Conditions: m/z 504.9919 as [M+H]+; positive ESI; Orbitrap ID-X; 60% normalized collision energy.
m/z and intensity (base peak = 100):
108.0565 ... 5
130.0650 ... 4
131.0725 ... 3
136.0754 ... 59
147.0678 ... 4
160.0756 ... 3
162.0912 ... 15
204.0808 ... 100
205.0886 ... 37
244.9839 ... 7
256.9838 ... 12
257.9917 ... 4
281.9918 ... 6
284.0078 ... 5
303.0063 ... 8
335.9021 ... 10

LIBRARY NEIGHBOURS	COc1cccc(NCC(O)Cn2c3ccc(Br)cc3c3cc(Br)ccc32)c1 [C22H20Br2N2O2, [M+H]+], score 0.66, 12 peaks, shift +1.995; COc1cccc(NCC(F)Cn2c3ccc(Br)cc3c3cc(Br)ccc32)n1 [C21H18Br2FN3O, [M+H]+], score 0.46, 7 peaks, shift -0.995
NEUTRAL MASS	503.9848
FORMULA	C22H19Br2FN2O
PRECURSOR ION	C22H20Br2FN2O+
FRAGMENTS	335.9021 C13H8Br2N+; 303.0063 C15H11BrFN+; 256.9838 C13H8BrN+; 162.0912 C10H12NO+; 136.0754 C8H10NO+
SMILES	COc1cccc(NCC(F)Cn2c3ccc(Br)cc3c3cc(Br)ccc32)c1
NAME	P7C3-A20
